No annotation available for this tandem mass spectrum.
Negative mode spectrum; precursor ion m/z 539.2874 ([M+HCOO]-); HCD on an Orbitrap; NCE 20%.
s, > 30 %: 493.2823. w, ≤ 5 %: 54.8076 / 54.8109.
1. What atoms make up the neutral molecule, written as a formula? C28H38N4O4
2. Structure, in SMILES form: CCOC(=O)c1c(C)[nH]c(C(=O)N2CCC(C(C)C(=O)N3CCN(c4ccccc4)CC3)CC2)c1C
